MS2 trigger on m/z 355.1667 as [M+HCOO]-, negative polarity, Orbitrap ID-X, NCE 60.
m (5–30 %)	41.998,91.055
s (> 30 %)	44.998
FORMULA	C19H22N2O2
DIAGNOSTIC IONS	41.998 = cyanate
CLASS	Benzenoids / Benzene and substituted derivatives
GROUPS	amide; benzene ring
SMILES	O=C(Cc1ccccc1)NCCCNC(=O)Cc1ccccc1
NAME	N,N'-propane-1,3-diylbis(2-phenylacetamide)
